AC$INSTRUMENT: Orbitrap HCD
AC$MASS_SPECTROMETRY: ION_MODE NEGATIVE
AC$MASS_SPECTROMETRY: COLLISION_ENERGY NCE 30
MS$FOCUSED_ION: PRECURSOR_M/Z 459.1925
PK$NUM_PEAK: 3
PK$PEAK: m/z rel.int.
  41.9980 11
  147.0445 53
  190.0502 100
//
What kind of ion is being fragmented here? [M-H]-. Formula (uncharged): C27H28N2O5. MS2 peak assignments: 190.0502 C10H8NO3-, 147.0445 C9H7O2-, 41.9980 CNO-. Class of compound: Carboxylic acids and derivatives. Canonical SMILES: COc1cc2c(cc1OC)C(c1ccccc1)N(C(=O)NC(Cc1ccccc1)C(=O)O)CC2.
